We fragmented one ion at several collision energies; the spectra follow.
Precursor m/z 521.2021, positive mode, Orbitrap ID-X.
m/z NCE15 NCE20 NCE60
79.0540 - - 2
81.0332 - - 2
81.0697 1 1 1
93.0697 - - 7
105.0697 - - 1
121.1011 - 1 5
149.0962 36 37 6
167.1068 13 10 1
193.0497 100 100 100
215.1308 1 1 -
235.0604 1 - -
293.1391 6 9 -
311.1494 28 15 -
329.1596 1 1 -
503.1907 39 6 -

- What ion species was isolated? [M+H]+
- Formula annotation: C26H32O11
- What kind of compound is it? Lipids and lipid-like molecules > Saccharolipids
- Biosynthetic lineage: Polyketides / Chromanes / Chromones
- Translate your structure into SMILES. Cc1cc(=O)c2c(O)cc(OC3OC(COC(=O)C4=CCC(C(C)(C)O)CC4)C(O)C(O)C3O)cc2o1
- So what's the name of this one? cypellocarpin C
